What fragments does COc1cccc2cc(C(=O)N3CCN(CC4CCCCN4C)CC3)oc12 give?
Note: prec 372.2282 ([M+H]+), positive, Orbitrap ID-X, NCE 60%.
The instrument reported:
44.049 [2%] [C2H6N+] 55.054 [3%] [C4H7+] 58.065 [43%] [C3H8N+] 70.065 [7%] [C4H8N+] 81.070 [3%] [C6H9+] 84.080 [4%] [C5H10N+] 112.112 [100%] [C7H14N+]
